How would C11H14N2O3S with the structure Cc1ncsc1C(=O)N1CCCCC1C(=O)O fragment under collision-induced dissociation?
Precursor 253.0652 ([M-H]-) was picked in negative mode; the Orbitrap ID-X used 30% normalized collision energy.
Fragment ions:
{peak 41.9982 / 3; peak 57.9752 / 4; peak 59.9909 / 9; peak 70.9956 / 17; peak 98.0065 / 100; peak 100.0400 / 6; peak 110.0606 / 12; peak 175.0870 / 4; peak 182.0638 / 15; peak 209.0747 / 22; peak 253.0643 / 3}
